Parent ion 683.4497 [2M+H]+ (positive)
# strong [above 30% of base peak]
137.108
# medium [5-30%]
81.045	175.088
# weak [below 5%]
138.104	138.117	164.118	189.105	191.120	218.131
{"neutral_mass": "341.2216", "formula": "C19H27N5O", "fragments": "175.088 C10H11N2O+; 137.108 C8H13N2+; 81.045 C4H5N2+", "smiles": "N(Cc1cnn(CC(C)C)c1)CC1CC(=O)N(C)C1c1cccnc1", "instrument": "Bruker timsTOF Pro 2", "collision_energy": "60 eV", "ccs": "267.5"}
